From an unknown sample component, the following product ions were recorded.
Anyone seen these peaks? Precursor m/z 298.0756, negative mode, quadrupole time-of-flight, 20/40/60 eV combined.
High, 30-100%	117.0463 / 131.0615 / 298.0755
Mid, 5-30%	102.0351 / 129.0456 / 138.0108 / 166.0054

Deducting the [M-H]- adduct from the precursor gives 298.0756 + 1.0073 = 299.0829 Da.
Within 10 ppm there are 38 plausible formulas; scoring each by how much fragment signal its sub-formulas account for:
C11H11F2N5O3 -0.4 ppm, 100%
C16H14ClN3O +1.1 ppm, 100%
C15H14N3O2P +1.7 ppm, 100%
C14H10FN5O2 +3.4 ppm, 100%
C9H11ClFN9 +6.3 ppm, 100%
Fragment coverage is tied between C16H14ClN3O and C11H11F2N5O3; the assignment is C16H14ClN3O (+1.1 ppm, RDBE 11).
Proposed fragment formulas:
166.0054 C8H5ClNO-, loss of C8H8N2
138.0108 C7H5ClN-, loss of C9H8N2O
131.0615 C8H7N2-, loss of C8H6ClNO
129.0456 C8H5N2-, loss of C8H8ClNO
117.0463 C7H5N2-, loss of C9H8ClNO
102.0351 C7H4N-, loss of C9H9ClN2O
Observed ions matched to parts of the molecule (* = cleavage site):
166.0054 *C(=O)NCc1ccc(Cl)cc1
138.0108 *NCc1ccc(Cl)cc1
131.0615 *Cn1cnc2ccccc21
129.0456 *Cn1cnc2ccccc21
Annotation: O=C(Cn1cnc2ccccc21)NCc1ccc(Cl)cc1, C16H14ClN3O
